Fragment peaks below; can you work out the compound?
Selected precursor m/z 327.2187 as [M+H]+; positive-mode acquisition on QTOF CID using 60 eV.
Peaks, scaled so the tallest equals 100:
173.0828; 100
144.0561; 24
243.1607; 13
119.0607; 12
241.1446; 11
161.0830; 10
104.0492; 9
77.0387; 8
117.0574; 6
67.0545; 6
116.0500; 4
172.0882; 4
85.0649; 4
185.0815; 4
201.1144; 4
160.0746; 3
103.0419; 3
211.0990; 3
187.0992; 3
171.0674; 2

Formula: C19H26N4O
Groups: aniline nitrogen, benzene ring, pyrrolidine
Name: 3-(3,4-dimethylpyrrolidin-1-yl)-4-{[(2R)-oxolan-2-yl]methyl}-5-phenyl-4H-1,2,4-triazole
Smiles: CC1CN(c2nnc(-c3ccccc3)n2CC2CCCO2)CC1C
